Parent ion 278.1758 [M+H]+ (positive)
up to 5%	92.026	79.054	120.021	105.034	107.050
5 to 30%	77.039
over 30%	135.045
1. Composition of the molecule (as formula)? C16H23NO3
2. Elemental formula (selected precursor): C16H24NO3+
3. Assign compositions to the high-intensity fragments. 135.045 C8H7O2+; 92.026 C6H4O+; 77.039 C6H5+
4. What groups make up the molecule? amide, methoxy, benzene ring, piperidine
5. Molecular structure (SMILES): CCOCC1CCN(C(=O)c2ccccc2OC)CC1
6. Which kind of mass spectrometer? Bruker timsTOF Pro 2
7. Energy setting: 40 eV
8. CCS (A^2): 166.2
